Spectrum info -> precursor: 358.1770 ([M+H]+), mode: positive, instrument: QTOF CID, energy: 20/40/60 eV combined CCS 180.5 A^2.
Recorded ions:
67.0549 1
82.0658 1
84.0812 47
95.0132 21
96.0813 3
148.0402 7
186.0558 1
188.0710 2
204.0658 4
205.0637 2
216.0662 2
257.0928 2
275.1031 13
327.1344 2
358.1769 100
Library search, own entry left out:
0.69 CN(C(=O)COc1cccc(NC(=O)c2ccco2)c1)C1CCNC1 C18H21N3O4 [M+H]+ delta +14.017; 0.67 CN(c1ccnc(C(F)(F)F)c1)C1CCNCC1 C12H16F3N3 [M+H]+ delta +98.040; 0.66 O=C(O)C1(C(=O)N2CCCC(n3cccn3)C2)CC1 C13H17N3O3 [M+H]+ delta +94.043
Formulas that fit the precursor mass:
C19H23N3O4 (+2.4 ppm), C15H27F3NO3P (+4.6 ppm), C19H26ClF2NO (+7.3 ppm), C10H22F3N9S (+7.4 ppm); 53 CHNOPSFCl formulas within 10 ppm
Determine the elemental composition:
C19H23N3O4
Precursor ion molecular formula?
C19H24N3O4+
Which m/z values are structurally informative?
84.0812 = tetrahydropyridinium (piperidine type)
Degree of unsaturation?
10
Substructure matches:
amide; secondary amine; benzene ring; piperidine; furan
Q: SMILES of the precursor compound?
CN(C(=O)COc1cccc(NC(=O)c2ccco2)c1)C1CCNCC1
